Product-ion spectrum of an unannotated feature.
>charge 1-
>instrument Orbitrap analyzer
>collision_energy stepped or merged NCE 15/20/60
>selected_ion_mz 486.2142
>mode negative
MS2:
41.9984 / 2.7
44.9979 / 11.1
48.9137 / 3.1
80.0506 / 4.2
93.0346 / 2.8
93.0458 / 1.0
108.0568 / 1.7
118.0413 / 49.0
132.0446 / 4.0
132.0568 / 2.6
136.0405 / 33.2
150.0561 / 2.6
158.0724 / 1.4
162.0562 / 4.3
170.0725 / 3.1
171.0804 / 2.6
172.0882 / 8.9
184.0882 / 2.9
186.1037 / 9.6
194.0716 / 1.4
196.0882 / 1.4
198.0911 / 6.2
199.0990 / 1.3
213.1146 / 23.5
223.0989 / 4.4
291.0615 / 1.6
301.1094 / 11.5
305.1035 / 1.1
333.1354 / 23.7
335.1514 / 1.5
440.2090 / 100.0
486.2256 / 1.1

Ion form [M+HCOO]-; neutral M computed as 486.2142 - 44.9982 = 441.2160.
Of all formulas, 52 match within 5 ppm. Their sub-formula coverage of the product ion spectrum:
C21H28ClN9 +0.9 ppm, 95%
C26H27N5O2 -1.1 ppm, 99%
C17H29FN9O2P -1.3 ppm, 95%
C19H32FN7S2 +3.5 ppm, 94%
C23H28FN5O3 -3.7 ppm, 95%
Since C26H27N5O2 explains more fragment intensity than any rival, it was chosen (-1.1 ppm, RDBE 16).
Annotated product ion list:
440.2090 C26H26N5O2-, loss of formic acid from the adduct (CH2O2)
333.1354 C19H17N4O2-, loss of C8H11NO2
213.1146 C12H13N4-, loss of C15H15NO4
136.0405 C7H6NO2-, loss of C20H22N4O2
118.0413 C6H4N3-, loss of C21H24N2O4
Q: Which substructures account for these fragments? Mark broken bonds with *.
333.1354 *C1=Nc2ncccc2NC12CCCN(C(=O)c1ccccc1OC)C2
Any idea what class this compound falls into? Organoheterocyclic compounds / Piperidines
Answer: C26H27N5O2, COc1ccccc1C(=O)N1CCCC2(C1)Nc1cccnc1N=C2NCc1ccccc1
